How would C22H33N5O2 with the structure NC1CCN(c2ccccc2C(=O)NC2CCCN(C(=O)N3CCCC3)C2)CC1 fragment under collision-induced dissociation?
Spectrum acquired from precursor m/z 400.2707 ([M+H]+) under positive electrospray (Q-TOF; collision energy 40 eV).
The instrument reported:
strong (>30%): 160.076 [C10H10NO+] 186.092 [C12H12NO+]
medium (5-30%): 312.171 [C18H22N3O2+] 203.119 [C12H15N2O+] 134.061 [C8H8NO+] 185.108 [C12H13N2+] 181.134 [C10H17N2O+] 400.271 [C22H34N5O2+]
